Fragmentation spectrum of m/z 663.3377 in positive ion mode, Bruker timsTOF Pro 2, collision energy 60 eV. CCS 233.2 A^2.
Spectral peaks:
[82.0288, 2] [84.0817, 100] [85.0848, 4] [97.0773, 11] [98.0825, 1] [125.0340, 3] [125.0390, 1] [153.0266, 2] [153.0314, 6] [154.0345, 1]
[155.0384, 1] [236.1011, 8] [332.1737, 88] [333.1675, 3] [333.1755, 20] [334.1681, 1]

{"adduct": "[2M+H]+", "formula": "C16H21N5O3", "fragments": "153.0314 C6H5N2O3+, 97.0773 C5H9N2+, 84.0817 C5H10N+", "smiles": "CCc1nccn1C1CCCN(C(=O)Cn2ccc(=O)[nH]c2=O)C1", "name": "1-{2-[3-(2-ethyl-1H-imidazol-1-yl)piperidin-1-yl]-2-oxoethyl}-1,2,3,4-tetrahydropyrimidine-2,4-dione"}
